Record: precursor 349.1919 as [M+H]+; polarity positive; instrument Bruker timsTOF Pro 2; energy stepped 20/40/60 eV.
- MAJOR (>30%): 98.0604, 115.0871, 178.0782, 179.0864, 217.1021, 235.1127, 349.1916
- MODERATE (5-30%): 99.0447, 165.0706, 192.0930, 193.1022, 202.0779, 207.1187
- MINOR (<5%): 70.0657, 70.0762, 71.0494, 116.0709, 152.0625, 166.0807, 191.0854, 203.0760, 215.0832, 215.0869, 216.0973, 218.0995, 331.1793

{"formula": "C22H24N2O2", "smiles": "c1(CCCC(=O)NC2CCC(=O)NC2)ccc2c(c1)-c1ccccc1C2", "name": "4-(9H-fluoren-3-yl)-N-(6-oxopiperidin-3-yl)butanamide"}
